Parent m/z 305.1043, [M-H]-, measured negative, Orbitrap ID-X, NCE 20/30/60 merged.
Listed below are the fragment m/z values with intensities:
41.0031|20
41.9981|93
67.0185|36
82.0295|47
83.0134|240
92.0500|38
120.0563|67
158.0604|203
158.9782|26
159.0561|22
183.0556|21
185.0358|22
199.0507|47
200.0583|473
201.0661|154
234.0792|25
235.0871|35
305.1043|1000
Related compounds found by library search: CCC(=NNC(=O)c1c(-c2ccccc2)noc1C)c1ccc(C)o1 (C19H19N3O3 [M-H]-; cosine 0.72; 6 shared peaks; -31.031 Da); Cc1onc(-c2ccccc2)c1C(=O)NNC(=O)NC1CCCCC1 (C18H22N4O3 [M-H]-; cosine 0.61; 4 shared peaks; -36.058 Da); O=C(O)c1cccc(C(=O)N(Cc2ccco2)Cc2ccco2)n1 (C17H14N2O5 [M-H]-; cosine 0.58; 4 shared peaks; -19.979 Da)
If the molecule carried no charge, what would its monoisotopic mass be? 306.1117
What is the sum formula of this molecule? C17H14N4O2
Which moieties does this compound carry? amide; benzene ring; pyridine
Best-matching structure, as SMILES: Cc1onc(-c2ccccc2)c1C(=O)NN=Cc1ccncc1
Any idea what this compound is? 5-methyl-3-phenyl-N'-(4-pyridinylmethylene)-4-isoxazolecarbohydrazide
